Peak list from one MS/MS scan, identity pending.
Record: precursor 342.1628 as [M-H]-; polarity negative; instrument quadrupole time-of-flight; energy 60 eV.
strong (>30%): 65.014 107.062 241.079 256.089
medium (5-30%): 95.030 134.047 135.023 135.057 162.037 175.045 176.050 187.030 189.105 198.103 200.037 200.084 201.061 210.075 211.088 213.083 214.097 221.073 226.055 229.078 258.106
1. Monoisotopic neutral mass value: 343.1696
2. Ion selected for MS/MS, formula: C19H21FN3O2-
3. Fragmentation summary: 256.089 C14H11FN3O-; 241.079 C14H10FN2O-; 229.078 C13H10FN2O-; 198.103 C12H12N3-; 162.037 C9H5FNO-; 107.062 C6H7N2-; 95.030 C6H4F-; 65.014 C3HN2-
4. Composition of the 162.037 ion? C9H5FNO-
5. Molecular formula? C19H22FN3O2
6. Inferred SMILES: O=C(c1cc(C2CC2)[nH]n1)N(Cc1ccc(F)cc1)C1CCOCC1
